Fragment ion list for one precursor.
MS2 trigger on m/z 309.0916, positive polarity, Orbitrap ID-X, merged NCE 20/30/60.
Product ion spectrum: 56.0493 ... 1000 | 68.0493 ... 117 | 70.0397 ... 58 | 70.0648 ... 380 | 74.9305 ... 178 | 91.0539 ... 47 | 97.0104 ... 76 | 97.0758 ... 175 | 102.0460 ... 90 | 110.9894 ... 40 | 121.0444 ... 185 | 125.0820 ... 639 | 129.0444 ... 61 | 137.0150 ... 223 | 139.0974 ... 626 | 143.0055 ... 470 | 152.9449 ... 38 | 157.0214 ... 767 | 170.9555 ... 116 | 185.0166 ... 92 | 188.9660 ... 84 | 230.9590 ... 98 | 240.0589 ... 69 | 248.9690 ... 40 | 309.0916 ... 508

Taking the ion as [M+H]+, the neutral mass is 309.0916 - 1.0073 = 308.0843 Da.
Taking C14H14ClFN4O from the 32 candidates at 5 ppm (+1.0 ppm error, RDBE 9).
The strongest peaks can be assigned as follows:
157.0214 C8H7ClF+, loss of C6H8N4O
143.0055 C7H5ClF+, loss of C7H10N4O
139.0974 C6H11N4+, loss of C8H4ClFO
137.0150 C8H6Cl+, loss of C6H9FN4O
125.0820 C5H9N4+, loss of C9H6ClFO
70.0648 C4H8N+, loss of C10H7ClFN3O
56.0493 C3H6N+, loss of C11H9ClFN3O
Annotated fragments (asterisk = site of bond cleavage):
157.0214 *CCc1c(F)cccc1Cl
143.0055 *Cc1c(F)cccc1Cl
137.0150 *CCc1c(*)cccc1Cl
125.0820 *N1CC(n2ccnn2)C1
Verdict: O=C(CCc1c(F)cccc1Cl)N1CC(n2ccnn2)C1 (formula C14H14ClFN4O).
